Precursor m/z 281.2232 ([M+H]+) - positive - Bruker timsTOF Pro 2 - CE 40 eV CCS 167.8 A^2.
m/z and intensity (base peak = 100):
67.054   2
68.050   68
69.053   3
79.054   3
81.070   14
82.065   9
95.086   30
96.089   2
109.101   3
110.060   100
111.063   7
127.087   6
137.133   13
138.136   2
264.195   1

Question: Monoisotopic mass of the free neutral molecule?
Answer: 280.2151
Question: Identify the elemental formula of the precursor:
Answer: C16H29N2O2+
Question: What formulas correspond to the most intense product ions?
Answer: 137.133 C10H17+; 110.060 C6H8NO+; 95.086 C7H11+; 81.070 C6H9+; 68.050 C4H6N+
Question: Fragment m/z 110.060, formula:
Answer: C6H8NO+
Question: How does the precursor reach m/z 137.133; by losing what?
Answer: C6H12N2O2
Question: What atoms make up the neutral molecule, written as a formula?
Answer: C16H28N2O2
Question: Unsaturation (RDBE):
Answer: 4
Question: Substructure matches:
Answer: alcohol, secondary amine
Question: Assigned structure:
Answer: Cc1noc(C)c1CNC1(CO)CC(C)CC(C)(C)C1
